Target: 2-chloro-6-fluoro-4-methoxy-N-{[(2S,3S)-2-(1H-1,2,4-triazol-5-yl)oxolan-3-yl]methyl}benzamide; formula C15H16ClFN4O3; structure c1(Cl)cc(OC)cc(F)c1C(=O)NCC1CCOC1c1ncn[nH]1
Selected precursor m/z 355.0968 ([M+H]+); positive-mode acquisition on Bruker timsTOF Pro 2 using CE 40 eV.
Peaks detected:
peak_mz	relative abundance
83.049	26
122.072	145
134.072	20
140.083	51
152.083	113
186.997	999
Collision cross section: 177.8
